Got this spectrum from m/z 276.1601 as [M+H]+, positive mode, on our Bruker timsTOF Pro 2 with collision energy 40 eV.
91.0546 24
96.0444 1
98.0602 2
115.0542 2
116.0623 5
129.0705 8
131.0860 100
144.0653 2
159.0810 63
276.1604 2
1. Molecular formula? C16H21NO3
2. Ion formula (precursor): C16H22NO3+
3. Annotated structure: O=C(c1cccc2c1CCCC2)N1CC(O)C(CO)C1
